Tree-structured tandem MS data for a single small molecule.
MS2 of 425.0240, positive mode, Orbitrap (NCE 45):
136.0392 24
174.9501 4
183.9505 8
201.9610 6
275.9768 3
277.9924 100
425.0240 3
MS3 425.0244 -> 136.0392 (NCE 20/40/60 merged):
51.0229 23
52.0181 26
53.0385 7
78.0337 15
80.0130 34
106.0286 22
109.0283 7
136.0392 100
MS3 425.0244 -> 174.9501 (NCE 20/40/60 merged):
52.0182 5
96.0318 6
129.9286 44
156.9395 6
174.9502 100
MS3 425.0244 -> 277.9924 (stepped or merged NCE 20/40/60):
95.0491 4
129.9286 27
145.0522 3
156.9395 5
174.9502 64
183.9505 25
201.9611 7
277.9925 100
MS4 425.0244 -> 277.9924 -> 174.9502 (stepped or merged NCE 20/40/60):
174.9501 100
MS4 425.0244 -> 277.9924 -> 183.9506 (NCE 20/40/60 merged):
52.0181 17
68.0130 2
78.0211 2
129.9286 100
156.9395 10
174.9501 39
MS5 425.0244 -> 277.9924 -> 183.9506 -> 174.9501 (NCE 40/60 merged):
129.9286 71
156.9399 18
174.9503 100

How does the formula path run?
C19H14BrN4O3+ -(C12H8BrN3O)-> C7H6NO2+
adduct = [M+H]+
formula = C19H13BrN4O3
name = 3-{3-[(2H-1,3-BENZODIOXOL-5-YL)AMINO]-6-BROMOIMIDAZO[1,2-A]PYRAZIN-2-YL}PHENOL
smiles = Oc1cccc(-c2nc3cnc(Br)cn3c2Nc2ccc3c(c2)OCO3)c1
